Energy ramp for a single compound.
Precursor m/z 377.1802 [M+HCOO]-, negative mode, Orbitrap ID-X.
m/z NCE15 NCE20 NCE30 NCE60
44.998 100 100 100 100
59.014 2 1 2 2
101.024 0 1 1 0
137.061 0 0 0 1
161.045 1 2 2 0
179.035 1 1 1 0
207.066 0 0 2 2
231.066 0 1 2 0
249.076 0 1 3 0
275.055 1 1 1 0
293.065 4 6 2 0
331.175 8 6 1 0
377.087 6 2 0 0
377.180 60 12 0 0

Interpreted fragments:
44.998 CHO2-
Molecular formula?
C16H28O7
Based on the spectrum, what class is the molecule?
Organooxygen compounds
Output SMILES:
CC1(C)OC2(C)CCC1CC2OC1OC(CO)C(O)C(O)C1O
Exam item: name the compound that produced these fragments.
(1R,4S,6R)-1,3,3-Trimethyl-2-oxabicyclo[2.2.2]oct-6-yl beta-D-glucopyranoside
